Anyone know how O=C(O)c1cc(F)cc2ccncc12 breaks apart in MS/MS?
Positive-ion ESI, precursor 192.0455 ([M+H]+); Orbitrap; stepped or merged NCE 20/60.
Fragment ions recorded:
Intense [over 30%]: 192.045 146.040. Moderate [5 to 30%]: 148.056 121.045. Faint [up to 5%]: 174.035 147.048 119.049 101.039 91.054.
